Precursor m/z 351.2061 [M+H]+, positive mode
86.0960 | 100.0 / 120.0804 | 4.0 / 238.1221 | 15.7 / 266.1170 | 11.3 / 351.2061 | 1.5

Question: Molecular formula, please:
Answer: C22H26N2O2
Question: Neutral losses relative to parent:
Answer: C5H11N (piperidine) to 266.1170
Question: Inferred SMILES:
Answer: O=C(Cc1ccccc1)NC(Cc1ccccc1)C(=O)N1CCCCC1
Question: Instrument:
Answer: Orbitrap ID-X
Question: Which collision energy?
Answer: NCE 15
